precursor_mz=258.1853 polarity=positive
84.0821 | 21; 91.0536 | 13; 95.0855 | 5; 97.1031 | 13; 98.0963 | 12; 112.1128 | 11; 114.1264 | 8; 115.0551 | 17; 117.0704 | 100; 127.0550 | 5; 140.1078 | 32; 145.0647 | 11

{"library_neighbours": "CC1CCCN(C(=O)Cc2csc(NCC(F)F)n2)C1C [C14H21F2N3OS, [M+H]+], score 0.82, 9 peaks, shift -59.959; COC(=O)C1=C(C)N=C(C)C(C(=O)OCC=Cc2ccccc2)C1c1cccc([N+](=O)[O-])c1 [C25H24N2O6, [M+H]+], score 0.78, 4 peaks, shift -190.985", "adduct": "[M+H-NH3]+", "formula": "C17H26N2O", "diagnostic_ions": "91.0536 = benzyl/tropylium, 84.0821 = tetrahydropyridinium (piperidine type)", "smiles": "CC1CCCN(C(=O)CCC(N)c2ccccc2)C1C", "instrument": "Bruker timsTOF Pro 2", "collision_energy": "40 eV"}
